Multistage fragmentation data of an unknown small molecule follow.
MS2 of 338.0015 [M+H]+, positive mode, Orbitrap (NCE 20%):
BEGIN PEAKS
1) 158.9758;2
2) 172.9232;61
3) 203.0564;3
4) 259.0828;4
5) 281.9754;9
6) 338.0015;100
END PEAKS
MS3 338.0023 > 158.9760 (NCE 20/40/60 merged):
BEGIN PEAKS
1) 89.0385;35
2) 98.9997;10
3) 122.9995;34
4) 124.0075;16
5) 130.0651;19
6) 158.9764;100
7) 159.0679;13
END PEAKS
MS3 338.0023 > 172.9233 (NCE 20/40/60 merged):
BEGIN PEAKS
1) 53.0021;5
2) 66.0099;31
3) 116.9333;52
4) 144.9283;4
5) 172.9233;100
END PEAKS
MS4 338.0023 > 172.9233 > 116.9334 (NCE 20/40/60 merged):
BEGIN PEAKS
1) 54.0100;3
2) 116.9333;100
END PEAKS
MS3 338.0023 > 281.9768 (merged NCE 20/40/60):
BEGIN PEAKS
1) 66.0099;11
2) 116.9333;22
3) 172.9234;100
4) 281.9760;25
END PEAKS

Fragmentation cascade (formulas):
C14H13BrNO4+ -(C9H11NO2)-> C5H2BrO2+ -(C2O2)-> C3H2Br+
C14H13BrNO4+ -(C3H4O)-> C11H9BrNO3+
Which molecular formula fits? C14H12BrNO4. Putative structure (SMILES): CCC(=O)Nc1ccc(OC(=O)c2ccc(Br)o2)cc1.
